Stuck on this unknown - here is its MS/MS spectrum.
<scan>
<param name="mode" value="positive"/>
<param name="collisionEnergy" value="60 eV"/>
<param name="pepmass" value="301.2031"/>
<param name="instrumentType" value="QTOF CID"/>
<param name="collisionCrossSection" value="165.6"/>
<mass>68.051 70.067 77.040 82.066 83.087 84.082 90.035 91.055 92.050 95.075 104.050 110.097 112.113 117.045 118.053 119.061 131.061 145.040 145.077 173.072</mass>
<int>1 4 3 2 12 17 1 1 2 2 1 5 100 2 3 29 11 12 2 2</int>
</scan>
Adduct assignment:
[M+H]+
Which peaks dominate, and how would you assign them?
131.061 C8H7N2+, 119.061 C7H7N2+, 118.053 C7H6N2+, 112.113 C7H14N+, 110.097 C7H12N+, 84.082 C5H10N+, 83.087 C6H11+, 70.067 C4H8N+
Going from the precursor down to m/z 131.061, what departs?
C9H18N2O
Class-specific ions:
84.082 = tetrahydropyridinium (piperidine type); 77.040 = phenyl
Which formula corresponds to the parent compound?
C17H24N4O
Assigned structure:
CC1(CNC(=O)CCn2cnc3ccccc32)CCNCC1
